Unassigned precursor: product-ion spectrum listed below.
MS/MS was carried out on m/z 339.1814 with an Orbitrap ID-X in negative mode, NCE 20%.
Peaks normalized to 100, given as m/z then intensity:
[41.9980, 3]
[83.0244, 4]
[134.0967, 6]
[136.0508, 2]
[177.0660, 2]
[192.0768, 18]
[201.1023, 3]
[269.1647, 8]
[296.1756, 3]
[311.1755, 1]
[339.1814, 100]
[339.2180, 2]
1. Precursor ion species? [M-H]-
2. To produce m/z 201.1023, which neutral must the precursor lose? C7H10N2O
3. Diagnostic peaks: 41.9980 = cyanate
4. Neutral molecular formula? C19H24N4O2
5. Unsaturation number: 10
6. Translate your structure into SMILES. c1(N2CCCC(C(=O)Nc3cccc(C(C)C)c3)C2)cn[nH]c(=O)c1
7. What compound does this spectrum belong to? 1-(6-OXO-1,6-DIHYDROPYRIDAZIN-4-YL)-N-[3-(PROPAN-2-YL)PHENYL]PIPERIDINE-3-CARBOXAMIDE
